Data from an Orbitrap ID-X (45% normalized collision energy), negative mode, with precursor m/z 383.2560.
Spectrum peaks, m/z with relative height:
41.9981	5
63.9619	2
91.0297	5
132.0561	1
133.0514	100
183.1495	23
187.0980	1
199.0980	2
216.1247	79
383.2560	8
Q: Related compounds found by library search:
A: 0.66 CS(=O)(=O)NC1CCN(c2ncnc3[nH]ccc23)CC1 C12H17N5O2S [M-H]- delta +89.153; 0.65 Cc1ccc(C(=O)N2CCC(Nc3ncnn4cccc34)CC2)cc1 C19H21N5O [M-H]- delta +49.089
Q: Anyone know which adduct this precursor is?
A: [M-H]-
Q: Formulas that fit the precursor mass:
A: C21H40N2S2 (0.0 ppm), C21H32N6O (-1.3 ppm), C20H36N2O5 (+2.2 ppm); 15 CHNOPSFCl formulas within 5 ppm
Q: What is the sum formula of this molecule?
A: C21H32N6O
Q: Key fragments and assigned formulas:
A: 216.1247 C11H14N5-, 183.1495 C10H19N2O-, 133.0514 C6H5N4-, 41.9981 CNO-
Q: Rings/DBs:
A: 9
Q: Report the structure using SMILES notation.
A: CC(C)CN1CCCC(C(=O)NCC(Nc2ncnn3cccc23)C2CC2)C1
